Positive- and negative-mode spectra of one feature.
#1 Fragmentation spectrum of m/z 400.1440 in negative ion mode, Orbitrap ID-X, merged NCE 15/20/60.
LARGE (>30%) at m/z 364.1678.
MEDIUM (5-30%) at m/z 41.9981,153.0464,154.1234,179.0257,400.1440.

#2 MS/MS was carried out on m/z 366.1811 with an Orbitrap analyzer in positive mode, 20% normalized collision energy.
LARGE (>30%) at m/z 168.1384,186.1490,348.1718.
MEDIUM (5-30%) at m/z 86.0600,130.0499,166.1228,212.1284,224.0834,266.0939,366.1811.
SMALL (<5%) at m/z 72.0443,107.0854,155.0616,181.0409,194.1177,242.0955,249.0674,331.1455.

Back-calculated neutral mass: 365.1746 from 400.1440 as [M+Cl]-, 365.1738 from 366.1811 as [M+H]+.
Question: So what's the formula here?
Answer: C18H24FN3O4
Question: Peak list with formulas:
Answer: from the [M+H]+ precursor, 348.1718 C18H23FN3O3+, 266.0939 C12H13FN3O3+, 212.1284 C11H18NO3+, 186.1490 C10H20NO2+, 168.1384 C10H18NO+
Question: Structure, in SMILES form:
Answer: NC(=O)c1cc(NC(=O)N2CCOCC2C2CCCCC2O)ccc1F
